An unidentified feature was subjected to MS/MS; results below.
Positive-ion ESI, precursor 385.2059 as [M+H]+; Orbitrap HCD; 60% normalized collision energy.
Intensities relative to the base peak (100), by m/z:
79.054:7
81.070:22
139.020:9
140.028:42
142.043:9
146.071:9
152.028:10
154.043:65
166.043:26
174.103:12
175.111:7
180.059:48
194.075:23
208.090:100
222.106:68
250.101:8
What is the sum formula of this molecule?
C21H28N4OS
Functional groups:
amide, aniline nitrogen, thioether, benzene ring, piperidine
Structure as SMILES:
CCc1cccc(C)c1NC(=O)CSc1nccnc1N1CCCC(C)C1
